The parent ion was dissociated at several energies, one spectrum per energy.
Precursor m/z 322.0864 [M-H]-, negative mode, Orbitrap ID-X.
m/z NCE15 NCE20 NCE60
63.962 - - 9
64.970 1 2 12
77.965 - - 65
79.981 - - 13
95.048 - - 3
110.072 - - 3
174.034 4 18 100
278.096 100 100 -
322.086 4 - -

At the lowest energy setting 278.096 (C13H16N3O2S-) is the base peak; at the highest, 174.034 (C5H8N3O2S-) is.
1. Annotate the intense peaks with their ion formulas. 278.096 C13H16N3O2S-, 174.034 C5H8N3O2S-, 79.981 H2NO2S-, 77.965 NO2S-, 64.970 HO2S-
2. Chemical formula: C14H17N3O4S
3. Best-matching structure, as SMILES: Cc1cnn(C)c1S(=O)(=O)NCc1ccccc1CC(=O)O
